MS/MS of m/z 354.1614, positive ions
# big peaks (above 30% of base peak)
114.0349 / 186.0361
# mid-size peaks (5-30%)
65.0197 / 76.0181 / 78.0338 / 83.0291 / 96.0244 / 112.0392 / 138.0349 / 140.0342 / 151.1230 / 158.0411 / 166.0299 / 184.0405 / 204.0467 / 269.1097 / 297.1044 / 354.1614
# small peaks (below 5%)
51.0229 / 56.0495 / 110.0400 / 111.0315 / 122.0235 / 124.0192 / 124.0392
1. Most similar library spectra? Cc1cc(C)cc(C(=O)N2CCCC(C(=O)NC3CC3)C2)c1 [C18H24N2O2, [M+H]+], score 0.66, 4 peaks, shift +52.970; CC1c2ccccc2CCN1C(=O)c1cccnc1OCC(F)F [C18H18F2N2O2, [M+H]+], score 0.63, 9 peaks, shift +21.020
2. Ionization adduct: [M+H]+
3. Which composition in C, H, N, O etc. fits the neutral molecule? C17H21F2N3O3
4. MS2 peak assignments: 297.1044 C14H15F2N2O3+, 186.0361 C8H6F2NO2+, 76.0181 C5H2N+
5. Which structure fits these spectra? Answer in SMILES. O=C(NC1CC1)C1CCCN(C(=O)c2cccnc2OCC(F)F)C1
6. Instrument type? Orbitrap ID-X, MSn scans merged into one pseudo-MS2
7. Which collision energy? stepped or merged NCE 20/30/40/60
